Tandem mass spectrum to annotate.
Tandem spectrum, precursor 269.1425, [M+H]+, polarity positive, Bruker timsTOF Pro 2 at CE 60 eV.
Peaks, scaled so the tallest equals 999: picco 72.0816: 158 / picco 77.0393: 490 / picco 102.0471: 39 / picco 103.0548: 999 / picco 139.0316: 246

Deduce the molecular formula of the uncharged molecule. C14H21ClN2O
Give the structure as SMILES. CC(C)C(N)C(=O)N(C)CCc1ccc(Cl)cc1
